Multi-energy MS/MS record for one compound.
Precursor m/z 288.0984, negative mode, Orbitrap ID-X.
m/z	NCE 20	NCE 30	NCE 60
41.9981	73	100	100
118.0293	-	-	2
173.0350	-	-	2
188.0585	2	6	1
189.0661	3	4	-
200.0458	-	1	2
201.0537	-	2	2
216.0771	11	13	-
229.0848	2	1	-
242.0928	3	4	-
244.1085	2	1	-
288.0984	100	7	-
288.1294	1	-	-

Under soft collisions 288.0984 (C14H14N3O4-) leads; under hard collisions 41.9981 (CNO-) leads.
{"adduct": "[M-H]-", "fragments": "216.0771 C11H10N3O2-; 41.9981 CNO-", "formula": "C14H15N3O4", "smiles": "COc1cccc(-c2noc(N3CCCC3C(=O)O)n2)c1"}
